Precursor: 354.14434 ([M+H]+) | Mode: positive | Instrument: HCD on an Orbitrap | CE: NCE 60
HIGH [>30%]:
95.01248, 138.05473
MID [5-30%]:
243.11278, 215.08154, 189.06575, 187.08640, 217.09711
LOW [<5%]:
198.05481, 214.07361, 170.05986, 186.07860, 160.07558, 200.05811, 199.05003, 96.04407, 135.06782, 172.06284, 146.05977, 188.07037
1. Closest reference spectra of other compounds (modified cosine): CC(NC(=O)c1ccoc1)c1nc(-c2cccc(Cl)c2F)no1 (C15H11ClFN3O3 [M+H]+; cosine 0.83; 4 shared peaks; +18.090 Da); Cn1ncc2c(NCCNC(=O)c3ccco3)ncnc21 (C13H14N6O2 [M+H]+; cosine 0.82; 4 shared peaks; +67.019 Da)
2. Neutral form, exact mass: 353.1376
3. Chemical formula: C19H19N3O4
4. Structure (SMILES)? CCOc1ccc(-c2ccc(=O)n(CCNC(=O)c3ccco3)n2)cc1
